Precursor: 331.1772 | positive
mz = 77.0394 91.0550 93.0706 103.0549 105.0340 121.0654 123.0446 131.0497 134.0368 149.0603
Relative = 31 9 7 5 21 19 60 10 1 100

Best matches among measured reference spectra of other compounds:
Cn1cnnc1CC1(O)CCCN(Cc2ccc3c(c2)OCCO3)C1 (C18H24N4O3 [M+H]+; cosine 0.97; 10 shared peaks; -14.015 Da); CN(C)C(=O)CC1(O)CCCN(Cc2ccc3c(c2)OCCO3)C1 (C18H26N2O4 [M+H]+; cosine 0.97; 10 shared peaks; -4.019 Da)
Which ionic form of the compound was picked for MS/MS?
[M+H]+
Formula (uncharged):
C17H22N4O3
What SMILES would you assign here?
COC1CC(c2nc(C)n[nH]2)N(Cc2ccc3c(c2)OCCO3)C1
Instrument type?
Bruker timsTOF Pro 2
CE:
60 eV
Collision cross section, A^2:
178.5
